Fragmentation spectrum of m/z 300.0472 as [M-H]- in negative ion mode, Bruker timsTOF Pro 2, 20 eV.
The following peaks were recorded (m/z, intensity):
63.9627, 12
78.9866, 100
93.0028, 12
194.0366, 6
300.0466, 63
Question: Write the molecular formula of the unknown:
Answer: C13H16ClNO3S
Question: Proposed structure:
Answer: CS(=O)(=O)CCNC(=O)C1(c2cccc(Cl)c2)CC1
